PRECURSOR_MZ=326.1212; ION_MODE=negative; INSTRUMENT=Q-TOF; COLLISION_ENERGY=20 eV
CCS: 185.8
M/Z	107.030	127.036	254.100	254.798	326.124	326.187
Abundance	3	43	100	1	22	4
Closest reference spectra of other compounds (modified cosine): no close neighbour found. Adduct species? [M-H]-. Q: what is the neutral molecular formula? C16H19F2NO4. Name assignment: 3-[1-(2,5-difluoro-4-methylphenyl)-N-[(oxolan-2-yl)methyl]formamido]propanoic acid. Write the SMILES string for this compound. Cc1cc(F)c(C(=O)N(CCC(=O)O)CC2CCCO2)cc1F.
